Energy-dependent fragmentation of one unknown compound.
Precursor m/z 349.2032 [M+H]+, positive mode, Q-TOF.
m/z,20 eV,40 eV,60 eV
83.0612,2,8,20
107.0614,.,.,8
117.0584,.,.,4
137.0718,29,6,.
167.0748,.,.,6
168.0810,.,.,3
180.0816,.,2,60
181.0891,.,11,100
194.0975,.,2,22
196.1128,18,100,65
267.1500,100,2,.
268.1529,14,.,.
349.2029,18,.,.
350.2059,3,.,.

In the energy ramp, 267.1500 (C17H19N2O+) starts as the base peak and 181.0891 (C13H11N+) ends as it.
fragments	267.1500 C17H19N2O+, 196.1128 C14H14N+, 194.0975 C14H12N+, 181.0891 C13H11N+, 180.0816 C13H10N+, 137.0718 C7H9N2O+, 83.0612 C4H7N2+
formula	C21H24N4O
smiles	Cc1ccc(CC(NC(=O)CCn2cc(C)cn2)c2ccccn2)cc1
